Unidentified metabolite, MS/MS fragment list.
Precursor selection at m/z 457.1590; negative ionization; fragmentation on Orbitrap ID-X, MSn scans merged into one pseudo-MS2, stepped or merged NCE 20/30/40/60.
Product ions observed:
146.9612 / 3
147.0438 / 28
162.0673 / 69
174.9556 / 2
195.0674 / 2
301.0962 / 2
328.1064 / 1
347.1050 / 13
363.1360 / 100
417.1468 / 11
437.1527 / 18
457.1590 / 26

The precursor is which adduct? [M-H]-. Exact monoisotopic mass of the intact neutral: 458.1678. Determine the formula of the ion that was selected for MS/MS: C22H20F3N6O2-. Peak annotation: 437.1527 C22H19F2N6O2-; 417.1468 C22H18FN6O2-. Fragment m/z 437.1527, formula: C22H19F2N6O2-. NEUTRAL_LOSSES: FH (hydrogen fluoride) to 437.1527. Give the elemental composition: C22H21F3N6O2. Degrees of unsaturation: 14. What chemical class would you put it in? Anilides. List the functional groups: amide, methoxy, aniline nitrogen, benzene ring, pyridine, pyrimidine, trifluoromethyl. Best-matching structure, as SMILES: C=CC(=O)Nc1cc(C)ccc1Nc1nc(Nc2cc(OC)ncc2C)ncc1C(F)(F)F.
